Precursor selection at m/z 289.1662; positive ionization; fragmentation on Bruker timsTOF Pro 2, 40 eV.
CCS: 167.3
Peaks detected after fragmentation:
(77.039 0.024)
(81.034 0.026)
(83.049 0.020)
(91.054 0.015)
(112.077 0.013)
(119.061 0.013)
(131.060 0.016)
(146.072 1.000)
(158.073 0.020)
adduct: [M+H]+
neutral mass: 288.1586
formula: C15H20N4O2
groups: methoxy; secondary amine; benzene ring
name: [(3-methoxyoxolan-3-yl)methyl][(4-phenyl-4H-1,2,4-triazol-3-yl)methyl]amine
smiles: COC1(CNCc2nncn2-c2ccccc2)CCOC1
